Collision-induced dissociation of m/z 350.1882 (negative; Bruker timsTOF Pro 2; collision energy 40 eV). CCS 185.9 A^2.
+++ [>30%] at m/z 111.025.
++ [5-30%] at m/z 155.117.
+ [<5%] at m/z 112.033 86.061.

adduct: [M-H]-
candidate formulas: C14H25N9S (+0.3 ppm), C18H26FN3O3 (-1.0 ppm), C12H27FN7O2P (+2.0 ppm), C21H25N3O2 (+2.3 ppm), C16H23F2N7 (-8.0 ppm); 32 CHNOPSFCl formulas within 10 ppm
formula: C18H26FN3O3
precursor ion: C18H25FN3O3-
fragments: 155.117 C8H15N2O-; 111.025 C6H4FO-
smiles: CCNC(=O)C1CCCN(C(=O)NC(C)COc2ccc(F)cc2)C1
name: N3-ethyl-N1-[1-(4-fluorophenoxy)propan-2-yl]piperidine-1,3-dicarboxamide
